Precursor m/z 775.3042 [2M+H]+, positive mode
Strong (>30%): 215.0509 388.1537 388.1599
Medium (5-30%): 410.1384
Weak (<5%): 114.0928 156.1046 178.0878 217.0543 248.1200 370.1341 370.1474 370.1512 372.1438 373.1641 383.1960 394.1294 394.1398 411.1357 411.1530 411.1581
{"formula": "C21H22FNO5", "fragments": "114.0928 C6H12NO+", "smiles": "O=C(O)CCN(C(=O)c1ccc(Oc2cccc(F)c2)cc1)C1CCOCC1", "name": "3-{1-[4-(3-fluorophenoxy)phenyl]-N-(oxan-4-yl)formamido}propanoic acid", "instrument": "Bruker timsTOF Pro 2", "collision_energy": "stepped 20/40/60 eV", "ccs": "277.2"}
